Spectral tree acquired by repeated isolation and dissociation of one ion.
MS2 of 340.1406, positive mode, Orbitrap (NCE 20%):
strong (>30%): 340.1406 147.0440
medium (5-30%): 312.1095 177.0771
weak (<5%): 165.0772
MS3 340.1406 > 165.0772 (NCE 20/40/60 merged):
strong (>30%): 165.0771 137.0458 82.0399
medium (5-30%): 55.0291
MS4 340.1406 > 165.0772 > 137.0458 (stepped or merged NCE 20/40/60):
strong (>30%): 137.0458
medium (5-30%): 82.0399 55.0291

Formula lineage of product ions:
C17H18N5O3+ -(C10H9NO2)-> C7H9N4O+ -(C2H4)-> C5H5N4O+
ADDUCT	[M+H]+
FORMULA	C17H17N5O3
SMILES	CCOc1nccn2c(CNC(=O)c3ccc(C(C)=O)cc3)nnc12
